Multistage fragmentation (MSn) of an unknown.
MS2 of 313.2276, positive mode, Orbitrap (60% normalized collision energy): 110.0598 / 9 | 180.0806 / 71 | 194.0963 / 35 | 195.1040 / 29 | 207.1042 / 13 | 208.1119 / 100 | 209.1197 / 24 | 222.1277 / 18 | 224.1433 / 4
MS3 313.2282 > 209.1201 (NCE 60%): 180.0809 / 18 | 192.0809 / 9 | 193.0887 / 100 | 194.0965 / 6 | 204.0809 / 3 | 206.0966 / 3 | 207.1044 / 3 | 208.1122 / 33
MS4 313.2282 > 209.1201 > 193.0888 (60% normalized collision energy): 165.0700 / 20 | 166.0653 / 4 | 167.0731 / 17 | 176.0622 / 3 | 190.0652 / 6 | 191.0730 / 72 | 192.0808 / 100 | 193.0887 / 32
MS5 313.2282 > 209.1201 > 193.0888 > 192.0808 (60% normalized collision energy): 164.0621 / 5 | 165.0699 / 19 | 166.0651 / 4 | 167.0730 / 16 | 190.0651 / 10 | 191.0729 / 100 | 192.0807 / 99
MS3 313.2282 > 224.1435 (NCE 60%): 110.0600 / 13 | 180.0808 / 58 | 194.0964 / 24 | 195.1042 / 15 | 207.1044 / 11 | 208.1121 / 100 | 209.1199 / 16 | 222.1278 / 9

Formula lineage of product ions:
C20H29N2O+ -(C5H14NO)-> C15H15N+ -(CH4)-> C14H11N+ -(H)-> C14H10N+
C20H29N2O+ -(C4H11NO)-> C16H18N+
{"adduct": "[M+H]+", "formula": "C20H28N2O", "smiles": "CCc1cccc(CC)c1C(OCCN(C)C)c1ccncc1"}
